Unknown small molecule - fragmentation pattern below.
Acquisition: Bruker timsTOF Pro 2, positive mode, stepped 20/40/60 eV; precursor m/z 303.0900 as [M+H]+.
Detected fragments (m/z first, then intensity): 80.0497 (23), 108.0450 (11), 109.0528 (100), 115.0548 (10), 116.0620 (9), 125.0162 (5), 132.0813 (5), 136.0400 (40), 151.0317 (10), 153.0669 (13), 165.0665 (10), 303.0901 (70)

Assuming [M+H]+, subtracting the adduct gives 303.0900 - 1.0073 = 302.0827 Da for the neutral.
Formula: C16H15ClN2O2, +1.7 ppm, RDBE 10 (one of 55 candidates at 10 ppm).
The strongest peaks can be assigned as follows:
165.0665 C8H9N2O2+, loss of C8H7Cl
151.0317 C9H8Cl+, loss of C7H8N2O2
136.0400 C7H6NO2+, loss of C9H10ClN
116.0620 C9H8+, loss of C7H8ClN2O2
115.0548 C9H7+, loss of C7H9ClN2O2
108.0450 C6H6NO+, loss of C10H10ClNO
80.0497 C5H6N+, loss of C11H10ClNO2
Match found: C16H15ClN2O2 / Cn1ccc(C(=O)NC2CC2c2cccc(Cl)c2)cc1=O
